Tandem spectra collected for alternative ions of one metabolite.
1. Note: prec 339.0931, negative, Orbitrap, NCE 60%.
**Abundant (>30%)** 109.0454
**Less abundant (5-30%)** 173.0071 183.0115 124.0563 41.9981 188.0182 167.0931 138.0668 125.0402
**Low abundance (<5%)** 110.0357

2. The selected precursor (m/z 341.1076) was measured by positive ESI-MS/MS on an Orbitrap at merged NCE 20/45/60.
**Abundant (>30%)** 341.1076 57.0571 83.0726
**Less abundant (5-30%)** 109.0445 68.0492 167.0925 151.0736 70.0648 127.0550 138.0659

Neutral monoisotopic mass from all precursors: 340.1004 from 339.0931 as [M-H]-; 340.1003 from 341.1076 as [M+H]+.
What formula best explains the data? C14H17FN4O3S. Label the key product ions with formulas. from the [M+H]+ precursor, 167.0925 C7H11N4O+, 109.0445 C7H6F+, 83.0726 C5H9N+, 68.0492 C4H6N+, 57.0571 C3H7N+. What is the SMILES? O=S(=O)(c1cc(C)cc(F)c1)N1CCCC(c2n[nH]c(=O)[nH]2)C1.
